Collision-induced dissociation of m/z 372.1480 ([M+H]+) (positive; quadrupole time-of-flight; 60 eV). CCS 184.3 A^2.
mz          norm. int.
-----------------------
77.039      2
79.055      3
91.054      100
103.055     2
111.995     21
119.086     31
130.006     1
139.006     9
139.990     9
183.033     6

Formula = C20H22ClN3O2
Smiles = CC(C)(C(=O)N1CCN(C(=O)c2ccc(Cl)cn2)CC1)c1ccccc1
